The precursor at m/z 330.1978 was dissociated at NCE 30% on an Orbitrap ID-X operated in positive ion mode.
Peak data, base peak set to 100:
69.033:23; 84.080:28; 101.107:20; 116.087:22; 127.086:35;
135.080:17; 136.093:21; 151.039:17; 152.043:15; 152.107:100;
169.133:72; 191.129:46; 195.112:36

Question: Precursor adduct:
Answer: [M+H]+
Question: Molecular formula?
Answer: C16H25F2N3O2
Question: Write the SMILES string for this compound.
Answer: O=C(NC1CCN(C(=O)C2CC2)CC1)NC1CCC(F)(F)CC1
